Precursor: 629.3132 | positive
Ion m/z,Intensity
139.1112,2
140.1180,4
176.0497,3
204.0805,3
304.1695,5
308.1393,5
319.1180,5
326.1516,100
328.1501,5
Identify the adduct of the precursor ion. [2M+Na]+
exact_mass_neutral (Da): 303.1617
Which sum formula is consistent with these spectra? C13H25N3O3S
Can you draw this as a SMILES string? Cc1nc(S(=O)(=O)NCC(C)(O)CCC(C)C)cn1C
Structure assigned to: N-(2-hydroxy-2,5-dimethylhexyl)-1,2-dimethyl-1H-imidazole-4-sulfonamide
Instrument: Bruker timsTOF Pro 2
Collision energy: stepped 20/40/60 eV
CCS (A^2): 247.4
